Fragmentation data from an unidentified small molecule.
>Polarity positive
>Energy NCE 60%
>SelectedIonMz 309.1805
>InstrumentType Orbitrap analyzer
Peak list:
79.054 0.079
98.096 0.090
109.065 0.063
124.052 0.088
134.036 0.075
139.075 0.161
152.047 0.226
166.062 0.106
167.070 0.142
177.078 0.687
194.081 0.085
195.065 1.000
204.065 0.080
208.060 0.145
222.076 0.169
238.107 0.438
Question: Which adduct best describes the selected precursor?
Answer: [M+H]+
Question: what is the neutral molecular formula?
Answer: C16H24N2O4
Question: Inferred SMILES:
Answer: COc1cc(C(=O)NCCN2CCCC2)cc(OC)c1OC
